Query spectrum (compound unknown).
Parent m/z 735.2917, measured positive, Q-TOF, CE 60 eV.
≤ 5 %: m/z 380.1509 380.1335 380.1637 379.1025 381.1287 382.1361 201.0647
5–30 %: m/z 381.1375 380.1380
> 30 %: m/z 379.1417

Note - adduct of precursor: [2M+Na]+. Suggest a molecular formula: C15H24N4O4S. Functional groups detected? amide, sulfonamide, pyrazole. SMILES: C1CCN(S(C)(=O)=O)CCN1C(=O)c1n[nH]c2c1CC(C)OC2C. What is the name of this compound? rac-1-[(5R,7S)-5,7-dimethyl-1H,4H,5H,7H-pyrano[3,4-c]pyrazole-3-carbonyl]-4-methanesulfonyl-1,4-diazepane.
